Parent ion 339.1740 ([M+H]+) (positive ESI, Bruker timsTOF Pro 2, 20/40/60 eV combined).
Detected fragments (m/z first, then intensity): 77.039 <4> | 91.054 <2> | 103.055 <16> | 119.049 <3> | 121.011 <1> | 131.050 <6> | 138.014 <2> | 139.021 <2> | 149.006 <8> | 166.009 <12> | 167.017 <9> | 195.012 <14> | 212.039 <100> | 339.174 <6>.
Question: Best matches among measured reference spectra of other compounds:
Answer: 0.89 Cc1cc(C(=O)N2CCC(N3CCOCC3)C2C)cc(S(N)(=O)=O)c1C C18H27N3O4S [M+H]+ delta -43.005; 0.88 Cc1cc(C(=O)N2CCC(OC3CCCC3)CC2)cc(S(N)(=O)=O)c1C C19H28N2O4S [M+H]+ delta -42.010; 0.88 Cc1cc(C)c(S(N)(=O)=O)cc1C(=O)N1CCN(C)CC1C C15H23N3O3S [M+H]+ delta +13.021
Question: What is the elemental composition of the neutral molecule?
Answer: C17H26N2O3S
Question: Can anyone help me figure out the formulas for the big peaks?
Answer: 212.039 C9H10NO3S+; 195.012 C9H7O3S+; 167.017 C8H7O2S+; 166.009 C8H6O2S+; 103.055 C8H7+
Question: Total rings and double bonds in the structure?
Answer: 6
Question: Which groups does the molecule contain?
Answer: amide; sulfonamide; benzene ring
Question: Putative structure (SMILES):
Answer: Cc1cc(C)c(S(N)(=O)=O)cc1C(=O)N(CCC(C)C)C1CC1
